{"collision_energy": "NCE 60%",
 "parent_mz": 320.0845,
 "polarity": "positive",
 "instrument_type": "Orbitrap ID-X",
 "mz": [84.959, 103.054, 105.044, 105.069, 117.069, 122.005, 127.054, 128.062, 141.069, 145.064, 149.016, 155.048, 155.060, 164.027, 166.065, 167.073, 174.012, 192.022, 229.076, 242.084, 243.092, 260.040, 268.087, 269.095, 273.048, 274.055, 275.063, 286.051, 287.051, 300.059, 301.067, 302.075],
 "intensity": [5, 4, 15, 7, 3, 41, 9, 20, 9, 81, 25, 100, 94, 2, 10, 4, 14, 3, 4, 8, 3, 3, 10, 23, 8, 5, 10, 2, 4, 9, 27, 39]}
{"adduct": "[M+H]+", "candidate_formulas": "C18H13N3OS (-2.2 ppm), C19H14NO2P (+3.2 ppm), C9H21NO7S2 (+4.0 ppm); 33 CHNOPSFCl formulas within 5 ppm", "formula": "C18H13N3OS", "fragments": "302.075 C18H12N3S+, 301.067 C18H11N3S+, 155.048 C11H7O+, 149.016 C7H5N2S+, 128.062 C10H8+", "smiles": "Cc1ccc2nsnc2c1NC(=O)c1cccc2ccccc12"}
